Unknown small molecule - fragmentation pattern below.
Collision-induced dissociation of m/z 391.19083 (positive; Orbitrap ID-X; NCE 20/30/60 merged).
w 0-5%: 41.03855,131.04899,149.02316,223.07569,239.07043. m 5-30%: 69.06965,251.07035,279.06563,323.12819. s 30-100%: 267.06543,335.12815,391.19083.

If [M+H]+ is correct, the neutral compound is 391.19083 - 1.0073 = 390.1836 Da.
49 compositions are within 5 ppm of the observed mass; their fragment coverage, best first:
C25H26O4 +1.1 ppm, 100%
C23H28F2OS +1.7 ppm, 98%
C15H24F2N6O4 +2.2 ppm, 97%
C10H30N8O4S2 +1.1 ppm, 94%
Tie-break: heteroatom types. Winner C25H26O4 (+1.1 ppm, RDBE 13); runner-up C23H28F2OS needs more element kinds.
Assigned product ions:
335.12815 C21H19O4+, loss of butene (C4H8)
323.12819 C20H19O4+, loss of isoprene (C5H8)
279.06563 C17H11O4+, loss of C8H16
267.06543 C16H11O4+, loss of C9H16
251.07035 C16H11O3+, loss of C9H16O
223.07569 C15H11O2+, loss of C10H16O2
69.06965 C5H9+, loss of C20H18O4; prenyl cation
Portions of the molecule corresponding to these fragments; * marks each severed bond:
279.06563 *Cc1cc(-c2coc3c(C*)c(O)ccc3c2=O)ccc1O
Class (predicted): Isoflavonoids / Isoflav-2-enes
Which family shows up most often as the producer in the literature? Fabaceae
Here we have Erysubin f, C25H26O4, whose SMILES is CC(C)=CCc1cc(-c2coc3c(CC=C(C)C)c(O)ccc3c2=O)ccc1O.
